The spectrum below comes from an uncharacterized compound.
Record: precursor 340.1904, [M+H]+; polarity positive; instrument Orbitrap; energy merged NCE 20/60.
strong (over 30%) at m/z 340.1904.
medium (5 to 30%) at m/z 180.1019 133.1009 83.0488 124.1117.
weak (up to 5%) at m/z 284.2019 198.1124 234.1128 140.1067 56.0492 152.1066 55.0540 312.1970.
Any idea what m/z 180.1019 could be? C10H14NO2+. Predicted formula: C21H25NO3. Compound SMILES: Cc1cc(C)c(-c2c(O)c3c(n(C)c2=O)CC(C)(C)CC3=O)c(C)c1.
